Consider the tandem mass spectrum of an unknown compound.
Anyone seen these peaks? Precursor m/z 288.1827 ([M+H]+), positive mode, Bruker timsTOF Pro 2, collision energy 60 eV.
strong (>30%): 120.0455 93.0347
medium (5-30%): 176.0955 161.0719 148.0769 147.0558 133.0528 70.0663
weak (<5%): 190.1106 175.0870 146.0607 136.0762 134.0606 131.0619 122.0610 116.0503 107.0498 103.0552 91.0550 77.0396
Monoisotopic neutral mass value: 287.1746
Precursor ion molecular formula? C15H22N5O+
Determine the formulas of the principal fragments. 148.0769 C9H10NO+; 120.0455 C7H6NO+; 93.0347 C6H5O+
Peak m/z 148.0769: C9H10NO+
Anyone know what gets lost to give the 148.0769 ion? C6H12N4
Which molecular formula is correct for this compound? C15H21N5O
How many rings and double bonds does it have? 8
Substructure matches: phenol; tertiary amine; aniline nitrogen; benzene ring; piperazine
Inferred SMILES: Cc1nnc(CN2CCN(c3ccc(O)cc3)CC2)n1C
